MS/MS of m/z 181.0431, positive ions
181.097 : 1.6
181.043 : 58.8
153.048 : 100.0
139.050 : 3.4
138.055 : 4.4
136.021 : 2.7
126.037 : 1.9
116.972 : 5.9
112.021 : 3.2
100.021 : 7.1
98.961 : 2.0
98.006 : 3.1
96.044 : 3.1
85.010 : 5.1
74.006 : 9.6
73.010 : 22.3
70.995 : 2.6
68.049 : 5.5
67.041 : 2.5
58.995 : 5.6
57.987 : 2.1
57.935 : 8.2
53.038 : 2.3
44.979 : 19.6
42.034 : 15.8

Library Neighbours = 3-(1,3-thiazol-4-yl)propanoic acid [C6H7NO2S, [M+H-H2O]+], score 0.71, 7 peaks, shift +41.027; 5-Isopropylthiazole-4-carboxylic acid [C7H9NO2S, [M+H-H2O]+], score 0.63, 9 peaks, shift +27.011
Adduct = [M+H-H2O]+
Formula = C8H10N2O2S
Fragments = 153.048 C7H9N2S+; 100.021 C4H6NS+; 42.034 C2H4N+
Smiles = Cc1nsc(NC2CC2)c1C(=O)O
Name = 5-(cyclopropylamino)-3-methyl-1,2-thiazole-4-carboxylic acid
Instrument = Orbitrap ID-X, MSn scans merged into one pseudo-MS2
Collision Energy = NCE 20/30/40/60 merged
